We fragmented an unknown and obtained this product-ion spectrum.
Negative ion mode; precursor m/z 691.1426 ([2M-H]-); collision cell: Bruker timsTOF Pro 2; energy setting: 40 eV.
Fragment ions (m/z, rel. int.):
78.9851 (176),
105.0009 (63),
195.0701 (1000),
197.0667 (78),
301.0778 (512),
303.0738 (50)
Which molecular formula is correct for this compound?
C14H19ClN2O4S
Resolved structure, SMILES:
O=C(O)CS(=O)(=O)CCN1CCN(c2ccc(Cl)cc2)CC1
